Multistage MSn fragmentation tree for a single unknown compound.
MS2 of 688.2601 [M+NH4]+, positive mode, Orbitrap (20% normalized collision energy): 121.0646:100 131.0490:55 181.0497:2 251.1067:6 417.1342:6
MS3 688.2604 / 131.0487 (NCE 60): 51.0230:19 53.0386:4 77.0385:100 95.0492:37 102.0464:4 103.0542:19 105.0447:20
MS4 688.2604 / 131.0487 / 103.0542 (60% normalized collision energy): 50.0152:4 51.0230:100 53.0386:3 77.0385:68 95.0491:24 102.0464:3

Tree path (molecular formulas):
C34H42NO14+, minus C25H35NO13 gives C9H7O+, minus CO gives C8H7+
{"formula": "C34H38O14", "smiles": "COC(=O)C1=COC(OC2OC(CO)C(O)C(O)C2O)C(=CCOC(=O)C=Cc2ccccc2)C1CC(=O)OCCc1ccc(O)cc1"}
